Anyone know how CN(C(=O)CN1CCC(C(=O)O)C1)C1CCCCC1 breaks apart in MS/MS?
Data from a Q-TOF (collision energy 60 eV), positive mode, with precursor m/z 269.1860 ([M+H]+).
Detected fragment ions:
	70.0656 : 4 = C4H8N+
	80.0499 : 2 = C5H6N+
	82.0656 : 10 = C5H8N+
	83.0496 : 6 = C5H7O+
	98.0603 : 2 = C5H8NO+
	110.0607 : 14 = C6H8NO+
	128.0715 : 100 = C6H10NO2+
